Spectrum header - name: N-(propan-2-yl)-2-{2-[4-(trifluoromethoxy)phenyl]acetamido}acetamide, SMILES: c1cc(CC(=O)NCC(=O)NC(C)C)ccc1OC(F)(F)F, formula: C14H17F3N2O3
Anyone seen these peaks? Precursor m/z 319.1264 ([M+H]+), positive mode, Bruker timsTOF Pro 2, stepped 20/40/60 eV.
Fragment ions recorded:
68.995 10 CF3+
109.046 23
117.103 54 C5H13N2O+
175.037 100 C8H6F3O+
232.059 14 C10H9F3NO2+
260.053 21 C11H9F3NO3+
301.117 3 C14H16F3N2O2+
319.128 3 C14H18F3N2O3+
Collision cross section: 175.3
